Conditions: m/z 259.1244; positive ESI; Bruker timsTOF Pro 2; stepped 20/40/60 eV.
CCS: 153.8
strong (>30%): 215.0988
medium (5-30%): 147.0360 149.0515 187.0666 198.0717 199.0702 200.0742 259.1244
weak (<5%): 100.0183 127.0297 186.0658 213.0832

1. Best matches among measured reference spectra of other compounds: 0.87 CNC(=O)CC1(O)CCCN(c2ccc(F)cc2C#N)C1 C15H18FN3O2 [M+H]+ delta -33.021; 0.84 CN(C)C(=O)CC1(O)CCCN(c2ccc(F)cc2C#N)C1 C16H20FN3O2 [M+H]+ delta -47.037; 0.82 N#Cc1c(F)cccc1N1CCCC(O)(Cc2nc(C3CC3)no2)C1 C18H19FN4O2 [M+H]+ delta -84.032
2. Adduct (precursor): [M+H-NH3]+
3. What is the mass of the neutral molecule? 275.1434
4. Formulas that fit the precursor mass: C7H20ClF2N7 (0.0 ppm), C15H18FN3O (+1.0 ppm), C17H22ClN (-1.5 ppm), C8H15F2N9 (+6.6 ppm); 12 CHNOPSFCl formulas within 10 ppm
5. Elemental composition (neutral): C15H18FN3O
6. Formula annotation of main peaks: 215.0988 C13H12FN2+, 200.0742 C12H9FN2+, 198.0717 C13H9FN+, 149.0515 C8H6FN2+, 147.0360 C8H4FN2+
7. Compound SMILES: N#Cc1c(F)cccc1N1CCCC(CC(N)=O)CC1
